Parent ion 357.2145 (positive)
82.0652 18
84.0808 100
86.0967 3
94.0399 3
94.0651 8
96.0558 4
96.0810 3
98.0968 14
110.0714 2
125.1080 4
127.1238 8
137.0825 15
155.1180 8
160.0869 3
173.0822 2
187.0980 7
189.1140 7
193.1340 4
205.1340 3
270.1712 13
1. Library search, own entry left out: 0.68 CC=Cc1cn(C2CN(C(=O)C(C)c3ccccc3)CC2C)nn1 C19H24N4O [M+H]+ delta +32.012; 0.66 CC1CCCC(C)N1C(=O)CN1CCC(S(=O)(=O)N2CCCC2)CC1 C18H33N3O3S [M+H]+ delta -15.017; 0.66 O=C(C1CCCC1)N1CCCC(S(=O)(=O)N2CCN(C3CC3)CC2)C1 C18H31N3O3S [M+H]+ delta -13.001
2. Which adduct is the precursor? [M+H]+
3. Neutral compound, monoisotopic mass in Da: 356.2073
4. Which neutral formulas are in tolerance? C17H24N8O (-0.2 ppm), C14H25FN8O2 (-3.4 ppm), C16H28N4O5 (+3.5 ppm), C19H33ClN2S (+5.4 ppm); 37 CHNOPSFCl formulas within 10 ppm
5. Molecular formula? C17H24N8O
6. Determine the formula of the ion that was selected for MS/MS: C17H25N8O+
7. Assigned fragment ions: 98.0968 C6H12N+; 84.0808 C5H10N+; 82.0652 C5H8N+
8. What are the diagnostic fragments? 84.0808 = tetrahydropyridinium (piperidine type)
9. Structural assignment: CN1CCCC(N2CC3CN(c4nccn5nnnc45)CC3(C)C2)C1=O
10. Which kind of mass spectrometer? Bruker timsTOF Pro 2
11. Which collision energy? 40 eV
12. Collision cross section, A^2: 180.0
